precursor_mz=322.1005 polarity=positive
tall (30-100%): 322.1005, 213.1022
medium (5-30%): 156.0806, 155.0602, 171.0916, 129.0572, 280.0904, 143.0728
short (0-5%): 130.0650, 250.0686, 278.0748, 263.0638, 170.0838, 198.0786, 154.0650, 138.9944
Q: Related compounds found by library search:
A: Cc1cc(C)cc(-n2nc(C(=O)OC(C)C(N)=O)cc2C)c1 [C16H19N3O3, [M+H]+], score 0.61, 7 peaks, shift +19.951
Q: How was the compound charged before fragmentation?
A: [M+H]+
Q: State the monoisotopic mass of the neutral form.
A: 321.0936
Q: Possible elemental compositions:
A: C17H17ClFNO2 (+0.1 ppm), C18H15N3OS (-1.1 ppm), C9H21ClFN3O4S (+2.2 ppm), C12H18Cl2FN5 (+2.8 ppm), C11H17F5NO2P (+4.7 ppm); 29 CHNOPSFCl formulas within 5 ppm
Q: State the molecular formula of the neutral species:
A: C18H15N3OS
Q: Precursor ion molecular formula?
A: C18H16N3OS+
Q: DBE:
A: 13
Q: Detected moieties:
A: amide; benzene ring; pyridine; thiophene
Q: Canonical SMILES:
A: CC(=O)N1N=C(c2cccs2)CC1c1ccc2ncccc2c1
Q: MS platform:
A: Orbitrap ID-X
Q: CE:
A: NCE 20/45/60 merged
